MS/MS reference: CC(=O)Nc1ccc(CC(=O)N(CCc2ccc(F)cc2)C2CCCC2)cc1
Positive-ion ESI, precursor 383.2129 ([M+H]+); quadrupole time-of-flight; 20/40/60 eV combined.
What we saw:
77.039 <112>(C6H5+) 103.054 <496>(C8H7+) 106.065 <591>(C7H8N+) 123.061 <930>(C8H8F+) 140.088 <175>(C8H11FN+) 148.076 <248> 176.071 <52>(C10H10NO2+) 315.150 <149>(C18H20FN2O2+) 383.214 <999>(C23H28FN2O2+)
